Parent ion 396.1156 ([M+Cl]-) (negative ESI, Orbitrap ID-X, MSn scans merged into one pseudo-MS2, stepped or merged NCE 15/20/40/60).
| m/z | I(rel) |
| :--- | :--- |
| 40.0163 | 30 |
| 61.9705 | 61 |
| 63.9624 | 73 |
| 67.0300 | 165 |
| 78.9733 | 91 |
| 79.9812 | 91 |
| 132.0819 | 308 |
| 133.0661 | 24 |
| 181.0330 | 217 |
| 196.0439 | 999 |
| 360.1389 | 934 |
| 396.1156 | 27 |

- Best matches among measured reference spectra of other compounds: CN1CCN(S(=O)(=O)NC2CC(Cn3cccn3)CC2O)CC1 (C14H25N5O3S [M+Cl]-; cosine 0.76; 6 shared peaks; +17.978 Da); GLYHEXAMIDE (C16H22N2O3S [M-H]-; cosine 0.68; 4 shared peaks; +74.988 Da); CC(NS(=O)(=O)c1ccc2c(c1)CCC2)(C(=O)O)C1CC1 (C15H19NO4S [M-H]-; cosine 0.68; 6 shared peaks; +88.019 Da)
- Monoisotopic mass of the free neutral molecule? 361.1460
- Give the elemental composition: C18H23N3O3S
- What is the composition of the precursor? C18H23ClN3O3S-
- Annotate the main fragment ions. 360.1389 C18H22N3O3S-; 196.0439 C9H10NO2S-; 181.0330 C9H9O2S-; 132.0819 C9H10N-; 67.0300 C3H3N2-
- Which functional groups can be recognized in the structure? alcohol, sulfonamide, benzene ring, pyrazole
- Any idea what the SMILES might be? O=S(=O)(NC1CC(Cn2cccn2)CC1O)c1cccc(C2CC2)c1
